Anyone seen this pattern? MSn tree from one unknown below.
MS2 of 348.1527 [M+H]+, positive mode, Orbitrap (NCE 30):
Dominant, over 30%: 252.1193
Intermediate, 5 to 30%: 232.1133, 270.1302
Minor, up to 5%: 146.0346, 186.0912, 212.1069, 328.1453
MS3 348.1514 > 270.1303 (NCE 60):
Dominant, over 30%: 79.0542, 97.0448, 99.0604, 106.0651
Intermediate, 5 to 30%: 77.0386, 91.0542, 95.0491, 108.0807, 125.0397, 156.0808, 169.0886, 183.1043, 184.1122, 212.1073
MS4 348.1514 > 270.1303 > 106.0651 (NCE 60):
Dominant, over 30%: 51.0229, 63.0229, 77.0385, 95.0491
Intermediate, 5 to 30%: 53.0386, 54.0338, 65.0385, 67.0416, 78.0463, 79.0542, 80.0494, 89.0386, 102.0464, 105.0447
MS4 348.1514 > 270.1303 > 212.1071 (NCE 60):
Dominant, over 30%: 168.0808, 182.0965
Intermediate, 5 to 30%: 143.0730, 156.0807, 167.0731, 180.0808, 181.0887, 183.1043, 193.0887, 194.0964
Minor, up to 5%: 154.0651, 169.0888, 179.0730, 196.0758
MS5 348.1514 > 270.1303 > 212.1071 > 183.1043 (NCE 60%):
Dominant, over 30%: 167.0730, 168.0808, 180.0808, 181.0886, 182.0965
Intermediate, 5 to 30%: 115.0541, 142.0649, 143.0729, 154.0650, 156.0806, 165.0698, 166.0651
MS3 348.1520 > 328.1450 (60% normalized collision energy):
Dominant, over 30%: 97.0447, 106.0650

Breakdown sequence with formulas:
C18H20F2N3O2+ -(FH)-> C18H19FN3O2+
{"formula": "C18H19F2N3O2", "smiles": "C1(C(=O)Nc2cccc(Cn3cccnc3=O)c2)CCCC(F)(F)C1"}
